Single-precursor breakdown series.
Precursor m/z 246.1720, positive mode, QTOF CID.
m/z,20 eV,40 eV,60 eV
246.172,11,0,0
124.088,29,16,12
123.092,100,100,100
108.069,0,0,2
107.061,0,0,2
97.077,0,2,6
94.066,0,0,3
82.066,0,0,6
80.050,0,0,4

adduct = [M+H]+
fragments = 124.088 C6H10N3+; 123.092 C7H11N2+
formula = C13H19N5
smiles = Cc1cnc(C)c(NCc2c(C)nn(C)c2C)n1
